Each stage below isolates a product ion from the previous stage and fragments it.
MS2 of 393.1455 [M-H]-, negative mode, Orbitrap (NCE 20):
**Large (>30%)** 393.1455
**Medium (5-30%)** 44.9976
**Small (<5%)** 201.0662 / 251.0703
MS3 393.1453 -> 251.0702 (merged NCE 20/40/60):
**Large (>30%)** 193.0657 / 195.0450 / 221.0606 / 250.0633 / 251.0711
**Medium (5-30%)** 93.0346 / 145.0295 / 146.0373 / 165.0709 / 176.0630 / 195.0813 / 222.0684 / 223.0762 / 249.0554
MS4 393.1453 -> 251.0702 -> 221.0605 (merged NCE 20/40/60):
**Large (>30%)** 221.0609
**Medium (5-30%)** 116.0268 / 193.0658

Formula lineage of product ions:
C22H21N2O5- -(C6H10N2O2)-> C16H11O3- -(CH2O)-> C15H9O2-
Molecular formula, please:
C22H22N2O5
Candidate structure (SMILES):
CN(C)CCN1C(=O)C(=O)C(=C(O)c2ccccc2)C1c1ccc2c(c1)OCO2
